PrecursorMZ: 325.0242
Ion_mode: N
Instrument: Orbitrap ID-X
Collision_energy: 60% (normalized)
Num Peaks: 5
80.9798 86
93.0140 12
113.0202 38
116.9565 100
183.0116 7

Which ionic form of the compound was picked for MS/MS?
[M-H]-
Formula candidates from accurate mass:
C14H15ClN2OS2 (+0.1 ppm), C10H12ClFN2O7 (-0.7 ppm), C9H18ClF2O4PS (-1.6 ppm), C10H8FN6O4P (-4.3 ppm), C16H16Cl2OS (+4.9 ppm); 59 CHNOPSFCl formulas within 5 ppm
So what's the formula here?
C14H15ClN2OS2
Fragment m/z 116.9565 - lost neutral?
C10H12N2OS
Annotation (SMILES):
O=C(NC1CCN(Cc2ccsc2)C1)c1ccc(Cl)s1
